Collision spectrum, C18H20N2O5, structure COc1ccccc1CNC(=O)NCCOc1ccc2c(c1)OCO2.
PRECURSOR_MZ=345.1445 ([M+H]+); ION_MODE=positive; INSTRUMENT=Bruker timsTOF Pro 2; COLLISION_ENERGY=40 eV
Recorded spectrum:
strong (>30%): 91.055 [C7H7+] 121.065 [C8H9O+]
medium (5-30%): 93.070 [C7H9+] 109.029 [C6H5O2+] 139.040 [C7H7O3+]
weak (<5%): 207.114 [C11H15N2O2+]
